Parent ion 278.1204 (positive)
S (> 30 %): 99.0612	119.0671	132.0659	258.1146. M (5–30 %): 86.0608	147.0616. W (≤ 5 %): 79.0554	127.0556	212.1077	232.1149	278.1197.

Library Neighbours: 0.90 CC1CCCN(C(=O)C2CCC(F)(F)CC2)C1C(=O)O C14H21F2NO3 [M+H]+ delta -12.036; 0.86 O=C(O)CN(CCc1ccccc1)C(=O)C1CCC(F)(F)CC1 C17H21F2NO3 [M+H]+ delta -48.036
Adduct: [M+H]+
Neutral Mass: 277.1126
Formula: C12H17F2NO4
Name: 4-(4,4-difluorocyclohexanecarbonyl)morpholine-3-carboxylic acid
Smiles: O=C(O)C1COCCN1C(=O)C1CCC(F)(F)CC1
Instrument: Bruker timsTOF Pro 2
Collision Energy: 20 eV
Ccs: 160.0
